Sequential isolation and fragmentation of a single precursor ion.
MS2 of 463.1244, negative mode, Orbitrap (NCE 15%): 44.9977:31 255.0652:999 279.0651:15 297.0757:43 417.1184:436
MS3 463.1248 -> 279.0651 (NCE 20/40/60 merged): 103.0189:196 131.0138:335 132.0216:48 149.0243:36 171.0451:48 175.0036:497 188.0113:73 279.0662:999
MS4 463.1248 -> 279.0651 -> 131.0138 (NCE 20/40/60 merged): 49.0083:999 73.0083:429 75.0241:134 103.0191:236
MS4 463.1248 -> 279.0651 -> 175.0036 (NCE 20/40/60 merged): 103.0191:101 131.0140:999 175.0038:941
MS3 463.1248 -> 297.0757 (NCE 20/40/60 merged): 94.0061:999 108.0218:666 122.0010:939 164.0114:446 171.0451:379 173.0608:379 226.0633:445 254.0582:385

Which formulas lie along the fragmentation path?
C22H23O11- -(C5H12O7)-> C17H11O4- -(C9H8O2)-> C8H3O2-
C22H23O11- -(C5H12O7)-> C17H11O4- -(C8H8)-> C9H3O4-
C22H23O11- -(C5H10O6)-> C17H13O5-
- Note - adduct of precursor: [M+HCOO]-
- So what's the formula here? C21H22O9
- Assigned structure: O=C1CC(c2ccccc2)Oc2cc(OC3OC(CO)C(O)C(O)C3O)cc(O)c21
- Putative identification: Pinocembrin-7-O-D-glucoside
